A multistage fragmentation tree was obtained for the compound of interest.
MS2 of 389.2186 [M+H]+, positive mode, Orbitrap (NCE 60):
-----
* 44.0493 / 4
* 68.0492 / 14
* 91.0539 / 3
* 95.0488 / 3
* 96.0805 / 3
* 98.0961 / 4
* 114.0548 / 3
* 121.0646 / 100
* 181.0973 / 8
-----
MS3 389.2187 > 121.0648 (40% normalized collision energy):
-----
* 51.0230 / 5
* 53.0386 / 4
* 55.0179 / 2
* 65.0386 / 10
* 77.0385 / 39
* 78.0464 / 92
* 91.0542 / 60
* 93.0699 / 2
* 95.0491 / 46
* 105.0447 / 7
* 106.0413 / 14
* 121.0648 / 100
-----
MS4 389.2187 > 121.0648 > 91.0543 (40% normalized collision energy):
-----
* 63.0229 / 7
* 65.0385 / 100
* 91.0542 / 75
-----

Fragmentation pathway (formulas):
C20H29N4O4+ -(C12H20N4O3)-> C8H9O+ -(CH2O)-> C7H7+
Q: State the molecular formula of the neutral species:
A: C20H28N4O4
Q: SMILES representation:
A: COc1ccc(CNC(=O)CN2CCC(N3C(=O)OC4CNCC43)CC2)cc1
